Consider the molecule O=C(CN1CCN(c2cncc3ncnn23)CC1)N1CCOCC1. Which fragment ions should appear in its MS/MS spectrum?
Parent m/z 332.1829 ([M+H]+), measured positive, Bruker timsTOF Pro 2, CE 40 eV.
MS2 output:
217.120 100 C10H13N6+
202.097 18
188.093 12 C9H10N5+
162.078 9 C7H8N5+
174.079 6 C8H8N5+
109.051 6
189.091 4
187.074 4 C8H7N6+
CCS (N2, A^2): 182.9
